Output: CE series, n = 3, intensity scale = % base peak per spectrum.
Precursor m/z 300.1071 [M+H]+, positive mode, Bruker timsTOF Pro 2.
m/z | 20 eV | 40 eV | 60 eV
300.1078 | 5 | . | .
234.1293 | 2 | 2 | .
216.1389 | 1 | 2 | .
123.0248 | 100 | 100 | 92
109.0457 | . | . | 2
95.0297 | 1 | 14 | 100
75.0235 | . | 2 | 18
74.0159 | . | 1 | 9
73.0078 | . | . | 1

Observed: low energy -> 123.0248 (C7H4FO+) base peak; high energy -> 95.0297 (C6H4F+) base peak.
formula	C14H18FNO3S
smiles	CCCN(C(=O)c1ccccc1F)C1CCS(=O)(=O)C1
